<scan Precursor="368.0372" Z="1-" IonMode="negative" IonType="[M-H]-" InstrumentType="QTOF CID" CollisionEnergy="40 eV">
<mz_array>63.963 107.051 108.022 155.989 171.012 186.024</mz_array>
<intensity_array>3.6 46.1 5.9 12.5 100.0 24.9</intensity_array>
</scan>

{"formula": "C16H16ClNO5S", "smiles": "COc1ccc(S(=O)(=O)NC(Cc2ccc(Cl)cc2)C(=O)O)cc1"}
